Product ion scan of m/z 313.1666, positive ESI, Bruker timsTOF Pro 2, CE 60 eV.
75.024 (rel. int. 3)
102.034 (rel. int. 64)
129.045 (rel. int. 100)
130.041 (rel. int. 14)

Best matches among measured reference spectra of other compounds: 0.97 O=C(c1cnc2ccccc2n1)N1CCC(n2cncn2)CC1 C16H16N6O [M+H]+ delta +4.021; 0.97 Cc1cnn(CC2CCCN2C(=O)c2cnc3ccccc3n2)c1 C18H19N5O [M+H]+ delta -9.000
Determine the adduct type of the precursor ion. [M+H]+
Possible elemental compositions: C17H20N4O2 (+2.2 ppm), C10H17FN10O (+7.2 ppm), C15H30Cl2O2 (-9.5 ppm); 31 CHNOPSFCl formulas within 10 ppm
Deduce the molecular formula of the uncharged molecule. C17H20N4O2
What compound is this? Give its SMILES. NC(=O)CCC1CCCN(C(=O)c2cnc3ccccc3n2)C1
